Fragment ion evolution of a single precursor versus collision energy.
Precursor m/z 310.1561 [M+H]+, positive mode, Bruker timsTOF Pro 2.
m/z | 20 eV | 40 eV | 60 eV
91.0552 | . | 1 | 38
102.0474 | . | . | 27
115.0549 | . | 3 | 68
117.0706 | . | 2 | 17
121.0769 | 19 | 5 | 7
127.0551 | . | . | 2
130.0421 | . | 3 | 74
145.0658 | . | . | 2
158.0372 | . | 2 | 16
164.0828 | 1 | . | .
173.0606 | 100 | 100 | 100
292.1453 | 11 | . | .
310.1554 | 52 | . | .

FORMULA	C18H19N3O2
SMILES	c1(C(C)NC(=O)c2coc3ccc(CC)cc23)nccc(C)n1
NAME	5-ethyl-N-[1-(4-methylpyrimidin-2-yl)ethyl]-1-benzofuran-3-carboxamide
